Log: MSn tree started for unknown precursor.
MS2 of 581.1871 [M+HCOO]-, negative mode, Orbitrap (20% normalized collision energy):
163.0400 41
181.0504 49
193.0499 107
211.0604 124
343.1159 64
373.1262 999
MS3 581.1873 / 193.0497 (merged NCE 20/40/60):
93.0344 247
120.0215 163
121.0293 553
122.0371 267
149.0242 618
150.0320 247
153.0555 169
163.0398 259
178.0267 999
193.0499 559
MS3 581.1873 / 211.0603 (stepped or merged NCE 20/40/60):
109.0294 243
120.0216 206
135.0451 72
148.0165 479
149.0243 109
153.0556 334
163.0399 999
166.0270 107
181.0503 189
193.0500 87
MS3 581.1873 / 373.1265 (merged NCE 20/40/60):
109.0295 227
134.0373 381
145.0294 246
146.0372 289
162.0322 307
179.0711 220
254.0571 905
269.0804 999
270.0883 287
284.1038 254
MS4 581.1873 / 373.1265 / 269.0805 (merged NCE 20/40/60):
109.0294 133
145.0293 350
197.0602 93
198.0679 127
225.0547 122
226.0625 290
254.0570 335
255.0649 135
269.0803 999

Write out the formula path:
C27H33O14-, minus C17H24O10 gives C10H9O4-
C27H33O14-, minus C17H22O9 gives C10H11O5-
C27H33O14-, minus C7H12O7 gives C20H21O7-
{"formula": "C26H32O12", "np_class": "Shikimates and Phenylpropanoids / Lignans", "smiles": "COc1cc(C2OCC3C(c4ccc(OC5OC(CO)C(O)C(O)C5O)c(OC)c4)OCC23O)ccc1O", "name": "8-Hydroxypinoresinol 4'-glucoside", "reported_from": "Valeriana prionophylla, Eucommia ulmoides"}
